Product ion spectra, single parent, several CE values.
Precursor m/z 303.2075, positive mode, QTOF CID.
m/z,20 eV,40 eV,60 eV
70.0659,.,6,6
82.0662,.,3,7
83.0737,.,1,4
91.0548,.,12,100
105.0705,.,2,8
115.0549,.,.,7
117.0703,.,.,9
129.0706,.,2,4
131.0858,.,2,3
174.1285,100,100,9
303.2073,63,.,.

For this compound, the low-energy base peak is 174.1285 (C12H16N+) and the high-energy base peak is 91.0548 (C7H7+).
Adduct	[M+H]+
Fragments	174.1285 C12H16N+; 91.0548 C7H7+
Formula	C18H26N2O2
Smiles	O=C(CCN1CCCC1Cc1ccccc1)N1CCOCC1
Name	3-(2-benzylpyrrolidin-1-yl)-1-(morpholin-4-yl)propan-1-one
